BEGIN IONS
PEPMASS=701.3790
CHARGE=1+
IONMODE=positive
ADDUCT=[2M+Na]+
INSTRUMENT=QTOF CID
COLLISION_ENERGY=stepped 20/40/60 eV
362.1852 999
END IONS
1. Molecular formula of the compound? C20H25N3O2
2. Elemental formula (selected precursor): C40H50N6NaO4+
